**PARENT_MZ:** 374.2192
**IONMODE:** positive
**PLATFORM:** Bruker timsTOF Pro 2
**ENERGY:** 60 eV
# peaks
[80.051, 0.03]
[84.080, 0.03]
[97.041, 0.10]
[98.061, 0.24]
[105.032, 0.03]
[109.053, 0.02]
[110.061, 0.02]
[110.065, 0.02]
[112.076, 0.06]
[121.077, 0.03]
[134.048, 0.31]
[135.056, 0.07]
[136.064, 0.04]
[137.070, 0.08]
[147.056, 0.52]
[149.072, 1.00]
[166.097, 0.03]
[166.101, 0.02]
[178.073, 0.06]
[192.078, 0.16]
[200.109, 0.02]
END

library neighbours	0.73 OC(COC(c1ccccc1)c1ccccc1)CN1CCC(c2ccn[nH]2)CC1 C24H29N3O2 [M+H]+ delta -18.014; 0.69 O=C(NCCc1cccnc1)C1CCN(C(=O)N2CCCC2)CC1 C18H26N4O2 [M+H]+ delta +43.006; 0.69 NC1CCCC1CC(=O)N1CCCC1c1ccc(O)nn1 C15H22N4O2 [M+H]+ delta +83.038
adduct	[M+H]+
candidate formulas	C19H27N5O3 (+1.4 ppm), C16H34ClF2N3S (-2.9 ppm), C16H31ClF3N3O (+3.1 ppm); 43 CHNOPSFCl formulas within 10 ppm
formula	C19H27N5O3
precursor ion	C19H28N5O3+
fragments	192.078 C9H10N3O2+; 149.072 C8H9N2O+; 147.056 C8H7N2O+; 135.056 C7H7N2O+; 112.076 C6H10NO+; 98.061 C5H8NO+; 97.041 C4H5N2O+; 84.080 C5H10N+
diagnostic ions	84.080 = tetrahydropyridinium (piperidine type)
smiles	O=C(N1CCCC1)N1CCC(C(=O)N2CCCC2c2ccc(O)nn2)CC1
